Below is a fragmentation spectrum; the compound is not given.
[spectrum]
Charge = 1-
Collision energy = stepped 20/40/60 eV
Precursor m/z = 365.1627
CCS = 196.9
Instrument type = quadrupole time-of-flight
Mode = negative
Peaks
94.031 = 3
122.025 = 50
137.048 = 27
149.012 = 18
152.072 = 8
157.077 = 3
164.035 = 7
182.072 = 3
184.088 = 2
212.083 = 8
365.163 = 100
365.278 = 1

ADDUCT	[M-H]-
NEUTRAL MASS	366.1692
FORMULA	C20H22N4O3
GROUPS	amide; methoxy; aniline nitrogen; benzene ring; pyrazole
SMILES	COc1ccc(OC)c(NC(=O)CNc2cc(-n3cccn3)ccc2C)c1
